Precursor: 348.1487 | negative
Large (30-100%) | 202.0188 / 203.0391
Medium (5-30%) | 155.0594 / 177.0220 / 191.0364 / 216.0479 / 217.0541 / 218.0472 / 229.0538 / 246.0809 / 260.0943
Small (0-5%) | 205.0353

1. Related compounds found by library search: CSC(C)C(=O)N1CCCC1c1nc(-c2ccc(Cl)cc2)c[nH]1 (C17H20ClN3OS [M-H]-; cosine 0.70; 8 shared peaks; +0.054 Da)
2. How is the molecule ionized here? [M-H]-
3. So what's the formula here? C18H24ClN3O2
4. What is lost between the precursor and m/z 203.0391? C7H15NO2
5. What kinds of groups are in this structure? alcohol, tertiary amine, benzene ring, pyrrolidine, imidazole, aryl chloride
6. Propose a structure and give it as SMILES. CCOCC(O)CN1CCCC1c1nc(-c2ccc(Cl)cc2)c[nH]1
7. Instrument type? Bruker timsTOF Pro 2
8. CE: 60 eV
9. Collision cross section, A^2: 188.2
